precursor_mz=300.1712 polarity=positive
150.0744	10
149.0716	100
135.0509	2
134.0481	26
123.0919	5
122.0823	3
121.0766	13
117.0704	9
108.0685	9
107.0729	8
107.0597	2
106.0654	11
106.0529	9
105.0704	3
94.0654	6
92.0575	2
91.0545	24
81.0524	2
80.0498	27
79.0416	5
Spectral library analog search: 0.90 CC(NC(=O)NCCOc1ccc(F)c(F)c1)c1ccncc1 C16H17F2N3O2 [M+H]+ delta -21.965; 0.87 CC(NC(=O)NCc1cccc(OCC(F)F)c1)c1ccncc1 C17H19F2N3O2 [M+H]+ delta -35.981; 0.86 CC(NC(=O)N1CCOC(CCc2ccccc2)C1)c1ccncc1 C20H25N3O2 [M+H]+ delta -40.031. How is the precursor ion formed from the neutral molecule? [M+H]+. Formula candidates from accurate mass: C11H27Cl2N5 (-1.4 ppm), C17H21N3O2 (+1.8 ppm), C14H22FN3O3 (-2.0 ppm), C10H18FN9O (+7.0 ppm), C14H25N3O2S (-9.4 ppm); 23 CHNOPSFCl formulas within 10 ppm. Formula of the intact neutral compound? C17H21N3O2. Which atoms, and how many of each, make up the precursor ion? C17H22N3O2+. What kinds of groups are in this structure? alcohol; urea; benzene ring; pyridine. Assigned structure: C(C)(NC(=O)NC(CO)Cc1ccccc1)c1ccncc1. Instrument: Bruker timsTOF Pro 2. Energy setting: 40 eV. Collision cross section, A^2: 173.8.
